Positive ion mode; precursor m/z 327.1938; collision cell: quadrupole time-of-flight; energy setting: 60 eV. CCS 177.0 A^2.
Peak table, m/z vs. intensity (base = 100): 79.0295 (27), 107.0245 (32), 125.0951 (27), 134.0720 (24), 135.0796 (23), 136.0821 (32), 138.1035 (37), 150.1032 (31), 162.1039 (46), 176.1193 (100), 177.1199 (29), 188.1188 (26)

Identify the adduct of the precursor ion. [M+H]+
From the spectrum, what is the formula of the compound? C17H22N6O
Any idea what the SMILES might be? CC(C)c1n[nH]c(C2CN(C(=O)c3cccnn3)CC2C2CC2)n1
